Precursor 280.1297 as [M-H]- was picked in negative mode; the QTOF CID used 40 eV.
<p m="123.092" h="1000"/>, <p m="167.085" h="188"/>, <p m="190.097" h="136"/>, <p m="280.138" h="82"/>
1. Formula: C13H19N3O4
2. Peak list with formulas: 190.097 C10H12N3O-; 123.092 C7H11N2-
3. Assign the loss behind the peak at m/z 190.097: C3H6O3
4. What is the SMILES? CC(C)c1cc(C(=O)N2CCOC(C(=O)O)C2)n(C)n1
